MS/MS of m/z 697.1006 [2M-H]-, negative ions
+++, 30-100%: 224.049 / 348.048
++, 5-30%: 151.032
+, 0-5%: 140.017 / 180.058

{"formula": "C17H16ClNO3S", "fragments": "348.048 C17H15ClNO3S-; 224.049 C11H11ClNO2-; 151.032 C9H8Cl-", "smiles": "C1(c2ccc(Cl)cc2)CN(C(=O)Cc2ccsc2)CC1C(=O)O", "instrument": "Bruker timsTOF Pro 2", "collision_energy": "20/40/60 eV combined", "ccs": "256.4"}
